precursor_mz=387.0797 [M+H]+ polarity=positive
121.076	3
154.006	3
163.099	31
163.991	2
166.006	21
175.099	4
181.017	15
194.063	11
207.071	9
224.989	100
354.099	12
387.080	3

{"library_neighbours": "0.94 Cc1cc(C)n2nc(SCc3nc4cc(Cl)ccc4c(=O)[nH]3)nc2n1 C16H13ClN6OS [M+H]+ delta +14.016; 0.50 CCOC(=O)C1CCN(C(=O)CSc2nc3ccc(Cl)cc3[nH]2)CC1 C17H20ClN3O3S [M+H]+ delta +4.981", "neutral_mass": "386.0717", "formula": "C17H15ClN6OS", "fragments": "224.989 C9H6ClN2OS+; 207.071 C9H11N4S+; 163.099 C8H11N4+", "groups": "thioether; benzene ring; pyrimidine; aryl chloride", "smiles": "Cc1nc2nc(SCc3nc4ccc(Cl)cc4c(=O)[nH]3)nn2c(C)c1C", "instrument": "Bruker timsTOF Pro 2", "collision_energy": "40 eV", "ccs": "189.5"}
